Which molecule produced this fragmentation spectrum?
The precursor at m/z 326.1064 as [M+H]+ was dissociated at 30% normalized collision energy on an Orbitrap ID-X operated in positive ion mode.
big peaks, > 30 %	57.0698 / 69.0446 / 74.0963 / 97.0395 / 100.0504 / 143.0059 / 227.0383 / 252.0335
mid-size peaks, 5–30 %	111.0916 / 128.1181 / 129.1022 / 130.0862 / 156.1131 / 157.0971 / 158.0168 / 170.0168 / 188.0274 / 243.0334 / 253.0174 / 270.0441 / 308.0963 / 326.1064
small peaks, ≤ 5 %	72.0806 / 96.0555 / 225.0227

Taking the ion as [M+H]+, the neutral mass is 326.1064 - 1.0073 = 325.0991 Da.
5 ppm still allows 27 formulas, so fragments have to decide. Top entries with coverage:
C14H17FN3O3P -0.1 ppm, 100%
C15H17ClFN3O2 -0.6 ppm, 100%
C16H15N5OS -1.9 ppm, 81%
C10H14F3N5O4 -2.0 ppm, 100%
C8H14ClF2N9O +4.1 ppm, 88%
Product-ion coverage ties C15H17ClFN3O2 with C10H14F3N5O4; formula assigned as C15H17ClFN3O2 (-0.6 ppm, RDBE 8).
Explaining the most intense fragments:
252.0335 C11H8ClFN3O+, loss of C4H10O
227.0383 C10H9ClFN2O+, loss of C5H9NO
143.0059 C7H5ClF+, loss of C8H13N3O2
100.0504 C3H6N3O+, loss of C12H12ClFO
74.0963 C4H12N+, loss of C11H6ClFN2O2
Structural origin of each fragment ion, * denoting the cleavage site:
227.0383 *Cc1noc(Cc2ccc(F)cc2Cl)n1
143.0059 *Cc1ccc(F)cc1Cl
74.0963 *NCCCC
Conclusion: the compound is CCCCNC(=O)Cc1noc(Cc2ccc(F)cc2Cl)n1, formula C15H17ClFN3O2.
